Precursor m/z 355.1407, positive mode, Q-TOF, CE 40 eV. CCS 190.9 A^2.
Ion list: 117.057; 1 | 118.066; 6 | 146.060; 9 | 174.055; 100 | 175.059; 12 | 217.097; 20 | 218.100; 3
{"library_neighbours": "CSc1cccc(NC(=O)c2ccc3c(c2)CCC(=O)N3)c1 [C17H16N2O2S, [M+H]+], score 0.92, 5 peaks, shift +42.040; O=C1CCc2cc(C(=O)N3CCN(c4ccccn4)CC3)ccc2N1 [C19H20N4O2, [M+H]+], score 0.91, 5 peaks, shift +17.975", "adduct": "[M+H]+", "neutral_mass": "354.1328", "formula": "C18H18N4O4", "fragments": "217.097 C12H13N2O2+; 174.055 C10H8NO2+; 146.060 C9H8NO+; 118.066 C8H8N+", "smiles": "O=C1CCc2cc(C(=O)NCCNc3ccccc3[N+](=O)[O-])ccc2N1"}
